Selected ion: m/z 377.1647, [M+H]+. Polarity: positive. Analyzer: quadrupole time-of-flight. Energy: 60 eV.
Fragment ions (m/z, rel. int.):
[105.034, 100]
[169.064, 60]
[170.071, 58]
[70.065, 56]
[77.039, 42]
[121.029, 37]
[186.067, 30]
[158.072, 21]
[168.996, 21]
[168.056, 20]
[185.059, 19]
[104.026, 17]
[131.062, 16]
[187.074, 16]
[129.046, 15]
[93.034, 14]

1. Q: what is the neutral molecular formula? C18H24N4O3S
2. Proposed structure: CCC(C)n1nccc1NC(=O)c1cccc(S(=O)(=O)N2CCCC2)c1
